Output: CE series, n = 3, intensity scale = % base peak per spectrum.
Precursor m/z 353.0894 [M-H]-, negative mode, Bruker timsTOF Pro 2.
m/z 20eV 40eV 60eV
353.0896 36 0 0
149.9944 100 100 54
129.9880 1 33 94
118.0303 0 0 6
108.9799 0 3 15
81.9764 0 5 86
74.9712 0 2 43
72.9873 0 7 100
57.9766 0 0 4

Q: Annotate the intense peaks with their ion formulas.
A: 149.9944 C3H2F2N3S-; 129.9880 C3HFN3S-
Q: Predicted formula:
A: C15H16F2N4O2S
Q: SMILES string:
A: COc1ccc(C(NC(=O)Nc2nnc(C(F)F)s2)C2CC2)cc1
Q: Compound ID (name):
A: 1-[cyclopropyl(4-methoxyphenyl)methyl]-3-[5-(difluoromethyl)-1,3,4-thiadiazol-2-yl]urea
